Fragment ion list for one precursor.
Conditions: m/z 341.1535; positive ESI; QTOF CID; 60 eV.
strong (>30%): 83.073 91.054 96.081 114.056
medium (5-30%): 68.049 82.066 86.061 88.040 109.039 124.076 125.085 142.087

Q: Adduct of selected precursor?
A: [M+H]+
Q: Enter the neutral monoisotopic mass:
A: 340.1457
Q: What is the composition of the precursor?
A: C16H25N2O4S+
Q: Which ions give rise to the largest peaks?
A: 114.056 C5H8NO2+; 96.081 C6H10N+; 91.054 C7H7+; 83.073 C5H9N+; 82.066 C5H8N+
Q: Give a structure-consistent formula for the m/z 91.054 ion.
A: C7H7+
Q: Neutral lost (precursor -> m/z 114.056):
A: C11H17NO2S
Q: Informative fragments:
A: 91.054 = benzyl/tropylium
Q: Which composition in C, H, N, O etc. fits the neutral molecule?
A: C16H24N2O4S
Q: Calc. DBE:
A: 6
Q: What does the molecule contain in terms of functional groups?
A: carboxylic acid, tertiary amine, sulfonamide, benzene ring, piperidine
Q: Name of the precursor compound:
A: 2-[4-(2-propylbenzenesulfonamido)piperidin-1-yl]acetic acid
Q: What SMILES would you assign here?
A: CCCc1ccccc1S(=O)(=O)NC1CCN(CC(=O)O)CC1
